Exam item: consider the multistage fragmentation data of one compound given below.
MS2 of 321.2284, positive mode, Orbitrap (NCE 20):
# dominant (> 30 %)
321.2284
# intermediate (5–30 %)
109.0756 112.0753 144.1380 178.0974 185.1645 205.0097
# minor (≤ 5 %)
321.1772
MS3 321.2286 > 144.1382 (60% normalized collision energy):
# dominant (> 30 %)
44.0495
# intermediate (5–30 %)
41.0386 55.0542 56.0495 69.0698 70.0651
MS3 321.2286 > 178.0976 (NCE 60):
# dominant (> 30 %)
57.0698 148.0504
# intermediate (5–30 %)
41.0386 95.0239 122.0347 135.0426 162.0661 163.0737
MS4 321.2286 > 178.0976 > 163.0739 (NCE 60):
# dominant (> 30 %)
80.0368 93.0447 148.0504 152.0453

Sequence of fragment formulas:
C17H29N4O2+ -(C9H11N3O)-> C8H18NO+
C17H29N4O2+ -(C8H17NO)-> C9H12N3O+ -(CH3)-> C8H9N3O+
1. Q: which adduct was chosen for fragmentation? [M+H]+
2. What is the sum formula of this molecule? C17H28N4O2
3. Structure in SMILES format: Cc1n[nH]c(C)c1CC(=O)N1CCC(C(=O)NCC(C)C)CC1
